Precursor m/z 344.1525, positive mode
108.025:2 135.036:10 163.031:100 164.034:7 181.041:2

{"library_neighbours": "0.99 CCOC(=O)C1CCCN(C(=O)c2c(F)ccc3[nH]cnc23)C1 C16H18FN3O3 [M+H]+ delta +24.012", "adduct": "[M+H]+", "neutral_mass": "343.1445", "candidate_formulas": "C11H26ClN5O3S (+2.1 ppm), C17H18FN5O2 (+2.2 ppm), C13H23F2NO7 (+2.8 ppm), C12H18F5N5O (+6.0 ppm), C10H23FN5O5P (+9.2 ppm); 50 CHNOPSFCl formulas within 10 ppm", "formula": "C17H18FN5O2", "fragments": "163.031 C8H4FN2O+, 135.036 C7H4FN2+", "smiles": "CC(C)c1nc(C2CCCN2C(=O)c2cc(F)cc3[nH]cnc23)no1", "instrument": "Bruker timsTOF Pro 2", "collision_energy": "40 eV", "ccs": "181.9"}
